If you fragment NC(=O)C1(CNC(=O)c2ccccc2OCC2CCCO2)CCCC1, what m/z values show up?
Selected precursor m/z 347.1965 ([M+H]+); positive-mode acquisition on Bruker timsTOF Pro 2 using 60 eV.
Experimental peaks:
77.0397 21
79.0554 5
83.0504 100
87.0448 7
91.0555 21
95.0499 37
103.0556 5
107.0499 18
115.0546 9
117.0702 6
121.0290 19
123.0447 35
131.0502 11
131.0867 10
133.0287 6
135.0446 33
141.0711 6
144.0577 6
145.0655 13
159.0451 21
Ion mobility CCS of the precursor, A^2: 179.3
